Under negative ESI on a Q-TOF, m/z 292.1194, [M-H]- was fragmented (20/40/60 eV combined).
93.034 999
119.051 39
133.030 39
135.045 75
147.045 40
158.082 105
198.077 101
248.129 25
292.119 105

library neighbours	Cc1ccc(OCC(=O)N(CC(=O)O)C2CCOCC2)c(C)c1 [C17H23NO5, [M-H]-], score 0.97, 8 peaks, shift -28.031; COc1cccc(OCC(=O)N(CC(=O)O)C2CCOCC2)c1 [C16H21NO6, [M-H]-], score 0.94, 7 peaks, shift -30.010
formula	C15H19NO5
fragments	198.077 C9H12NO4-; 158.082 C7H12NO3-; 147.045 C9H7O2-; 135.045 C8H7O2-; 133.030 C8H5O2-; 119.051 C8H7O-; 93.034 C6H5O-
rdbe	7
smiles	O=C(O)CN(C(=O)COc1ccccc1)C1CCOCC1
